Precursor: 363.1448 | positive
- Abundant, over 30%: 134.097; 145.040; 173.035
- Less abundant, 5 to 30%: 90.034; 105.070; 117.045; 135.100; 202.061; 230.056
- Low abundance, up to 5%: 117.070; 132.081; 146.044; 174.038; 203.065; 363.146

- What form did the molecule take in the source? [M+H]+
- Which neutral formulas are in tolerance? C20H18N4O3 (-1.0 ppm), C18H23N2O4P (-5.6 ppm), C12H25ClF2N4O2S (+5.6 ppm), C16H26O7S (-6.6 ppm), C15H30Cl2FO2P (+8.5 ppm); 97 CHNOPSFCl formulas within 10 ppm
- Predicted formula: C20H18N4O3
- Candidate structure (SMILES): N(CC(=O)N1CCc2ccccc2C1)C(=O)c1n[nH]c(=O)c2ccccc12
- Instrument: Bruker timsTOF Pro 2
- Energy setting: 20/40/60 eV combined
- Collision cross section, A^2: 191.6
